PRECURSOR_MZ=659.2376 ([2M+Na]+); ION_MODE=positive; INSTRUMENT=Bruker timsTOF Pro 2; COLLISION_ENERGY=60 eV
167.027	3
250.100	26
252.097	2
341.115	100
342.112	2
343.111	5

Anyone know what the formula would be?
C16H19ClN4O
Main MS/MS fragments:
250.100 C14H17ClNO+
Putative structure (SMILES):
Cc1cc(C(=O)N2CCCC2Cn2ccnn2)c(C)cc1Cl
